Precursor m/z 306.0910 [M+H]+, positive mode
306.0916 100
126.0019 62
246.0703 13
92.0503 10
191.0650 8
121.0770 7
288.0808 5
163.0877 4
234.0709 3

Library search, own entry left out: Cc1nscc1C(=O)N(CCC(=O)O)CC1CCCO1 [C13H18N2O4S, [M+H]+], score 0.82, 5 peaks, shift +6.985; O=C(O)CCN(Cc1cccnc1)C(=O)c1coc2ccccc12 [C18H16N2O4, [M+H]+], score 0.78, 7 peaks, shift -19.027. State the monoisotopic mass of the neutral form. 305.0834. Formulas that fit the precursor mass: C14H15N3O3S (+1.0 ppm), C22H11NO (-1.1 ppm), C8H16N7O2PS (+4.4 ppm), C19H12FNO2 (-4.9 ppm), C9H21FNO5PS (-8.1 ppm); 53 CHNOPSFCl formulas within 10 ppm. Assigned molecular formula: C14H15N3O3S. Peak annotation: 288.0808 C14H14N3O2S+; 246.0703 C12H12N3OS+; 234.0709 C11H12N3OS+; 163.0877 C9H11N2O+; 126.0019 C5H4NOS+; 121.0770 C7H9N2+; 92.0503 C6H6N+. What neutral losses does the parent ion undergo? H2O (water) to 288.0808; C2H4O2 (acetic acid) to 246.0703. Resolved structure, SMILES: Cc1ncsc1C(=O)N(CCC(=O)O)Cc1cccnc1. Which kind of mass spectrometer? Bruker timsTOF Pro 2. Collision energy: 20 eV. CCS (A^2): 170.0.
